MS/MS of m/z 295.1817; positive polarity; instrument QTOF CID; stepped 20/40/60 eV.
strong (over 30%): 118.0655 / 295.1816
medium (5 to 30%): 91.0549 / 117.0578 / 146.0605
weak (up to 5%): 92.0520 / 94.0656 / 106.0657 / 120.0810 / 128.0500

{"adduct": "[M+H]+", "formula": "C19H22N2O", "groups": "amide; benzene ring; pyridine", "smiles": "CCCCc1ccc(NC(=O)C2CC2c2cccnc2)cc1"}
